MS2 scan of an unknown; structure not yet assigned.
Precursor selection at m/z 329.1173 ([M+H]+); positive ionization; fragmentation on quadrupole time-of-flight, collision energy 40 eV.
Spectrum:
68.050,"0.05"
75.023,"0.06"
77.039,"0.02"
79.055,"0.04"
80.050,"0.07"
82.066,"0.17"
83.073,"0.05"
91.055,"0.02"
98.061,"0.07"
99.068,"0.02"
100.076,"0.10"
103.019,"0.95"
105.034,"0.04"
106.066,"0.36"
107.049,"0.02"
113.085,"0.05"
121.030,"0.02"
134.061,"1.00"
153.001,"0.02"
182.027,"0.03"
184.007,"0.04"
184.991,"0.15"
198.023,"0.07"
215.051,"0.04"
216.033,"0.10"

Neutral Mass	328.1093
Formula	C14H20N2O5S
Groups	amide; alcohol; methoxy; sulfonamide; benzene ring; pyrrolidine
Smiles	CNC(=O)c1ccc(S(=O)(=O)N2CC(OC)CC2CO)cc1
